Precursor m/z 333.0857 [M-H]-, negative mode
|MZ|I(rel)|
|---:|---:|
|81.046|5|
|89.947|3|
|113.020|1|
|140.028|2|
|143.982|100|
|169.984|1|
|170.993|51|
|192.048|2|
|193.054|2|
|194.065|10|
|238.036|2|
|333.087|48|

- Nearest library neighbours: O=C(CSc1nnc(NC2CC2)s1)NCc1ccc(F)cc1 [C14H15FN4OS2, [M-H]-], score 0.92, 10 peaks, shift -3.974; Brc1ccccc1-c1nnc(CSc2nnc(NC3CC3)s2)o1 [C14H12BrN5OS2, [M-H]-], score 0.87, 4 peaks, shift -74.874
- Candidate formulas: C15H18N4OS2 (+2.3 ppm), C13H22Cl2F2O3 (+4.7 ppm), C16H18ClF3O2 (-5.3 ppm); 90 CHNOPSFCl formulas within 10 ppm
- Formula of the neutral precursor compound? C15H18N4OS2
- Main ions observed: 194.065 C10H12NOS-, 143.982 C4H4N2S2-
- What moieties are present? amide, thioether, benzene ring
- Tentative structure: CC(NC(=O)CSc1nnc(NC2CC2)s1)c1ccccc1
- Which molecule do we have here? 2-{[5-(cyclopropylamino)-1,3,4-thiadiazol-2-yl]sulfanyl}-N-(1-phenylethyl)acetamide
- Instrument: Bruker timsTOF Pro 2
- CE: 20 eV
- Collision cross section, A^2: 179.7
